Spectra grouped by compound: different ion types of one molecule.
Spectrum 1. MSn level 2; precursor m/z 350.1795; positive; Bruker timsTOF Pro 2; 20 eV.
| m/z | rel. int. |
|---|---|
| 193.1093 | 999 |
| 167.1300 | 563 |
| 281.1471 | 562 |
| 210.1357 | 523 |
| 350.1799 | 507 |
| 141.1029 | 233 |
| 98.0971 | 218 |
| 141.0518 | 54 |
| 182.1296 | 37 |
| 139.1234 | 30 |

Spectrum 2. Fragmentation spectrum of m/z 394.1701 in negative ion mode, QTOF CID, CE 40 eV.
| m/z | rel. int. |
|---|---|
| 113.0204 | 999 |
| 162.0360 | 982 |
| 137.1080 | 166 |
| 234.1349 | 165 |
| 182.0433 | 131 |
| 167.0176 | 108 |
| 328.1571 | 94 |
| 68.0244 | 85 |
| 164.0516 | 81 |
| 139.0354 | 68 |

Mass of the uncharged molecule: 349.1722 from 350.1795 as [M+H]+; 349.1719 from 394.1701 as [M+HCOO]-.
1. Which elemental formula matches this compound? C17H21F2N5O
2. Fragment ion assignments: from the [M+H]+ precursor, 281.1471 C15H19F2N2O+; 210.1357 C9H16N5O+; 193.1093 C9H13N4O+; 141.1029 C7H13N2O+; 98.0971 C6H12N+
3. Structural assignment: CC(NC(=O)N1CCCC(Cn2ccnn2)C1)c1cccc(F)c1F
4. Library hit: N-[1-(2,3-difluorophenyl)ethyl]-3-[(1H-1,2,3-triazol-1-yl)methyl]piperidine-1-carboxamide
